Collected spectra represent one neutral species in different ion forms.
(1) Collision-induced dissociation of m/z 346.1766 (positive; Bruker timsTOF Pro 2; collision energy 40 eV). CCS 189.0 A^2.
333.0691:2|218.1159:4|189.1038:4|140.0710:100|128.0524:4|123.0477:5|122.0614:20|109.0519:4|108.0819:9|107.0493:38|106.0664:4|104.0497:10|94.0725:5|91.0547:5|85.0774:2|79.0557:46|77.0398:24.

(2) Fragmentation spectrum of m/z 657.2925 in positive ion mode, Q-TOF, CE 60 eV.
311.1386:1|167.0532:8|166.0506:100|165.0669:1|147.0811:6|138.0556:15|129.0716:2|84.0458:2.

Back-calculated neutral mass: 328.1428 from 346.1766 as [M+NH4]+; 328.1426 from 657.2925 as [2M+H]+.
{"formula": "C18H20N2O4", "fragments": "from the [M+NH4]+ precursor, 140.0710 C7H10NO2+; 122.0614 C7H8NO+; 107.0493 C7H7O+; 79.0557 C6H7+; 77.0398 C6H5+", "smiles": "Cc1cc(O)cc(=O)n1CC(=O)NC1c2ccccc2CCC1O"}
